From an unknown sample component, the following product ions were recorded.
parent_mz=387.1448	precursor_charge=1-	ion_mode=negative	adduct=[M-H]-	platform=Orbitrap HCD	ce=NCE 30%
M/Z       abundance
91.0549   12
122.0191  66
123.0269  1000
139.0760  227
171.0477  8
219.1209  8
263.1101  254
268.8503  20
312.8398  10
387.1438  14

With [M-H]- as the ion type, we get M = 387.1448 + 1.0073 = 388.1521.
The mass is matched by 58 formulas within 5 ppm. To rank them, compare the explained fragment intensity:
C19H26F2O4S +0.2 ppm, 98%
C14H24N6O5S -2.1 ppm, 98%
C10H20F4N10S -2.2 ppm, 98%
C22H28O2S2 -2.6 ppm, 98%
Parsimony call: C22H28O2S2 (-2.6 ppm, RDBE 9) beats C19H26F2O4S, which covers the fragments equally but needs more heteroatom kinds.
Key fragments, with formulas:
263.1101 C15H19O2S-, loss of C7H8S
139.0760 C8H11O2-, loss of C14H16S2
123.0269 C7H7S-, loss of C15H20O2S
122.0191 C7H6S-, loss of C15H21O2S
Confirmed: c1(CSC(CCCCC(=O)O)CCSCc2ccccc2)ccccc1 (C22H28O2S2).
What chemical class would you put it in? Fatty acids and conjugates
